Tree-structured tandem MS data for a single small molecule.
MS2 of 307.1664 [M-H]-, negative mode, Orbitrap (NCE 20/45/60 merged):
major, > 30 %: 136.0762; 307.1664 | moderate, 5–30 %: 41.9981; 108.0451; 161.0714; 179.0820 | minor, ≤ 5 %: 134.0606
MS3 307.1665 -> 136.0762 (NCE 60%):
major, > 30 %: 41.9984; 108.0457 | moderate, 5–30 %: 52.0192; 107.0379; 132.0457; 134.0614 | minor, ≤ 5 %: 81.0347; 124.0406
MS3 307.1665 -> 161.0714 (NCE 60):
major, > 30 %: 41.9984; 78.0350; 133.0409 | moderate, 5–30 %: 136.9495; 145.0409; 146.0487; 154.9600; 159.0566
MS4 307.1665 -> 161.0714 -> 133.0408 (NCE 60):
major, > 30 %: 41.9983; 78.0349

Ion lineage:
C16H23N2O4- -(C8H13NO3)-> C8H10NO-
C16H23N2O4- -(C7H14O3)-> C9H9N2O- -(C2H4)-> C7H5N2O-
Which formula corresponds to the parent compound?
C16H24N2O4
Canonical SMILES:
CCc1[nH]c(=O)c(C(=O)NC2(CCO)CCOCC2)cc1C
